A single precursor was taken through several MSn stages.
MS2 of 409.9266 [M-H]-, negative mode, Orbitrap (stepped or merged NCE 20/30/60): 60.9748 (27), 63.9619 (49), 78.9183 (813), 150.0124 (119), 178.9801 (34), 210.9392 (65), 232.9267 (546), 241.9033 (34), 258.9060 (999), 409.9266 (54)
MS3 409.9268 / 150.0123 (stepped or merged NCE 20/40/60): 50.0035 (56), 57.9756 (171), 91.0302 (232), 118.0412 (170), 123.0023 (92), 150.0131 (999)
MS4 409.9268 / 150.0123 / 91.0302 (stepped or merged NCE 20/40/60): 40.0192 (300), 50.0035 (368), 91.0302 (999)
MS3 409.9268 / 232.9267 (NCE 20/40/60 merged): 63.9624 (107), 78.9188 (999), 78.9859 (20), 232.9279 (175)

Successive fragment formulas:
C14H9BrN3O3S2-, minus C8H5BrO3S gives C6H4N3S-, minus CHNS gives C5H3N2-
C14H9BrN3O3S2-, minus C7H3N3OS gives C7H6BrO2S-
Formula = C14H10BrN3O3S2
Smiles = O=C(CS(=O)(=O)c1ccc(Br)cc1)Nc1cccc2nsnc12
Name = N-(2,1,3-benzothiadiazol-4-yl)-2-[(4-bromophenyl)sulfonyl]acetamide
